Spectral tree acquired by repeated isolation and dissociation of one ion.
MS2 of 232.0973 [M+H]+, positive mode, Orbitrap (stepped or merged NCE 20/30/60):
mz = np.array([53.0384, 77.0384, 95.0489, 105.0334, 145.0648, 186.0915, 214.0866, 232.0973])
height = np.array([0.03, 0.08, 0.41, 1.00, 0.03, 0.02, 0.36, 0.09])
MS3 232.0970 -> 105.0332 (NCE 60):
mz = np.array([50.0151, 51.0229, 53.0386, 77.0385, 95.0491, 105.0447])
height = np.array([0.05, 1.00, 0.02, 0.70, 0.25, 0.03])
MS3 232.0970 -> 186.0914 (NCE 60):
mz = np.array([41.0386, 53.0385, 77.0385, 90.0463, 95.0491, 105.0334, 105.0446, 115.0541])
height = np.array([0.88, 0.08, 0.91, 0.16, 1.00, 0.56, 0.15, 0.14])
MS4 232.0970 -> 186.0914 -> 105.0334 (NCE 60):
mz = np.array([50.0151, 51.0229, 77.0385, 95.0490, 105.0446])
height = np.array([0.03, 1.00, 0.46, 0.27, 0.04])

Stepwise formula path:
C13H14NO3+ -(C6H9NO2)-> C7H5O+
C13H14NO3+ -(CH2O2)-> C12H12NO+ -(C5H7N)-> C7H5O+
{"formula": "C13H13NO3", "smiles": "O=C(c1ccccc1)N1CC2CC1(C(=O)O)C2"}
